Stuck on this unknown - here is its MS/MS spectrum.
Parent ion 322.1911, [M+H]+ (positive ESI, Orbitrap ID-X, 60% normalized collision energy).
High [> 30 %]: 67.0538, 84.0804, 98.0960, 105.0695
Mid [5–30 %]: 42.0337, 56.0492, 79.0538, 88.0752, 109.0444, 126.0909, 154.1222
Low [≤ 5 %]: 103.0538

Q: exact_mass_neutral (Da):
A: 321.1853
Q: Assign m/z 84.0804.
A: C5H10N+
Q: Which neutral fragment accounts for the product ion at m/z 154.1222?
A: C8H9FN2O
Q: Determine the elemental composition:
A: C17H24FN3O2
Q: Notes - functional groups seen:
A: tertiary amine, urea, benzene ring, morpholine, aryl fluoride
Q: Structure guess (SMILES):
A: C(=O)(NCc1ccc(F)cc1)NCC1(N2CCOCC2)CCC1
